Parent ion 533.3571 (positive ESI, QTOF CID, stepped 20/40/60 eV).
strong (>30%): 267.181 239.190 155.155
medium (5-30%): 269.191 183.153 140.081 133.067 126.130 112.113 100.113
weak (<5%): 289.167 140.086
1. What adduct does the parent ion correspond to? [2M+H]+
2. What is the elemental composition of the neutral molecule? C13H22N4O2
3. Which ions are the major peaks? 239.190 C12H23N4O+, 183.153 C10H19N2O+, 155.155 C9H19N2+
4. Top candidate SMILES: Cc1nnc(CN2CCCNC(=O)C2CC(C)C)o1
5. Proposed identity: 4-[(5-methyl-1,3,4-oxadiazol-2-yl)methyl]-3-(2-methylpropyl)-1,4-diazepan-2-one
